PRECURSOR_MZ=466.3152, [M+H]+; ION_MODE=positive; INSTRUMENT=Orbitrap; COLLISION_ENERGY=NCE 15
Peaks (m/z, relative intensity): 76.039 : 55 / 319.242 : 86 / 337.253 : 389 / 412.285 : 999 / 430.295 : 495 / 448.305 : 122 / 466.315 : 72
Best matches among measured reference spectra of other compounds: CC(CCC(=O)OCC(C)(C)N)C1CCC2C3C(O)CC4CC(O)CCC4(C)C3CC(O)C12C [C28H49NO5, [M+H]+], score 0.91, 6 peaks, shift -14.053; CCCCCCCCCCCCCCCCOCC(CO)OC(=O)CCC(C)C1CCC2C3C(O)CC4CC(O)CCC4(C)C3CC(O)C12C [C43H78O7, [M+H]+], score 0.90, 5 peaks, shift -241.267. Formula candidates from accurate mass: C22H45ClFN5S (+2.4 ppm), C26H43NO6 (-2.4 ppm), C27H47NOS2 (-4.3 ppm); 21 CHNOPSFCl formulas within 5 ppm. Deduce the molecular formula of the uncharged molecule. C26H43NO6. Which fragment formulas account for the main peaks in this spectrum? 448.305 C26H42NO5+; 430.295 C26H40NO4+; 412.285 C26H38NO3+; 337.253 C24H33O+; 76.039 C2H6NO2+. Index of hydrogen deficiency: 6. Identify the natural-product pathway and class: Terpenoids > Steroids > Cholane steroids. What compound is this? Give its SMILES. CC(CCC(=O)NCC(=O)O)C1CCC2C3C(O)CC4CC(O)CCC4(C)C3CC(O)C12C. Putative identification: Glycocholic acid. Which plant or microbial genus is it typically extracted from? Homo.
